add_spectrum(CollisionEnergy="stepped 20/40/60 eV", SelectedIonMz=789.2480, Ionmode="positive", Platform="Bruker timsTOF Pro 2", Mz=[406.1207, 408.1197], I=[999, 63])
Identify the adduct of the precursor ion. [2M+Na]+
What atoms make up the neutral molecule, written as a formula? C20H21N3O3S
Elemental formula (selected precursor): C40H42N6NaO6S2+
